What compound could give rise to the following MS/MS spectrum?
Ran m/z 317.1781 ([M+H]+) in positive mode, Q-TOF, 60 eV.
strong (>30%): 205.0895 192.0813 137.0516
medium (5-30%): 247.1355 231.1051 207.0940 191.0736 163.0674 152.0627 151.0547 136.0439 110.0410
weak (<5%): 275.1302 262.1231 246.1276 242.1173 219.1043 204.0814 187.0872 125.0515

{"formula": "C17H21FN4O", "name": "N-(2-fluoro-5-{5H,6H,7H,8H,9H-[1,2,4]triazolo[4,3-a]azepin-3-yl}phenyl)butanamide", "smiles": "CCCC(=O)Nc1cc(-c2nnc3n2CCCCC3)ccc1F"}
